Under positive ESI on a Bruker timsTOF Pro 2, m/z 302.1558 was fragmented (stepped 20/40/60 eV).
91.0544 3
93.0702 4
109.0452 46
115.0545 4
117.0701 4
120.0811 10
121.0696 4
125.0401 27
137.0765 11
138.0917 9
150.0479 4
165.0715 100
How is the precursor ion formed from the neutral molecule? [M+H]+
Candidate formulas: C18H20FNO2 (+2.4 ppm), C18H23NOS (-5.0 ppm), C12H22F3NO4 (-5.2 ppm), C13H23N3O3S (+8.3 ppm), C8H24N5O5P (-9.9 ppm); 25 CHNOPSFCl formulas within 10 ppm
What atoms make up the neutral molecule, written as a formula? C18H20FNO2
Which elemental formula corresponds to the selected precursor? C18H21FNO2+
Assign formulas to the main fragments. 165.0715 C10H10FO+; 137.0765 C9H10F+; 125.0401 C7H6FO+; 120.0811 C8H10N+; 109.0452 C7H6F+
Which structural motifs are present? alcohol, secondary amine, benzene ring, aryl fluoride
What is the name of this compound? (2-{[(8-fluoro-2,3,4,5-tetrahydro-1-benzoxepin-5-yl)amino]methyl}phenyl)methanol
Output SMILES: OCc1ccccc1CNC1CCCOc2cc(F)ccc21
